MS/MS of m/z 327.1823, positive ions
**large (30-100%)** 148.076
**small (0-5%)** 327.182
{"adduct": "[M+H]+", "candidate_formulas": "C18H22N4O2 (+2.3 ppm), C14H28ClFN2O3 (-6.8 ppm), C13H20F2N8 (-8.8 ppm); 33 CHNOPSFCl formulas within 10 ppm", "formula": "C18H22N4O2", "rdbe": "10", "groups": "amide; aniline nitrogen; benzene ring; pyrimidine", "smiles": "CN(C)c1ccc(C(=O)NCc2cc(=O)[nH]c(C3CCC3)n2)cc1", "instrument": "Bruker timsTOF Pro 2", "collision_energy": "20 eV", "ccs": "184.6"}
